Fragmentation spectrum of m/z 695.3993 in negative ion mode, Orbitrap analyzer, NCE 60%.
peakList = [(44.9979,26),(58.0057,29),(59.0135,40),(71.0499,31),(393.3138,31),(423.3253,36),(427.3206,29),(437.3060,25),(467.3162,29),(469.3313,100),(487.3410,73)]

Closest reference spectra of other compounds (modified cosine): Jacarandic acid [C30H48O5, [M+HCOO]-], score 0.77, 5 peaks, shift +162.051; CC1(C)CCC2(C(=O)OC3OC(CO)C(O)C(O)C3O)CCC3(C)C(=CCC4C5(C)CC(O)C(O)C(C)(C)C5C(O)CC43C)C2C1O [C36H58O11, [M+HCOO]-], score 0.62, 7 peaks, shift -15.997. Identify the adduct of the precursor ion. [M+HCOO]-. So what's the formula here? C36H58O10. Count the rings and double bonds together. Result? 8. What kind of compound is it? Terpene glycosides. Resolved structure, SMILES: CC1CCC2(C(=O)OC3OC(CO)C(O)C(O)C3O)CCC3(C)C(=CCC4C5(C)CC(O)C(O)C(C)(C)C5CCC43C)C2C1(C)O. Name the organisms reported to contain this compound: Rubus ellipticus, Rosa laevigata, Potentilla erecta, Combretum quadrangulare, among others.
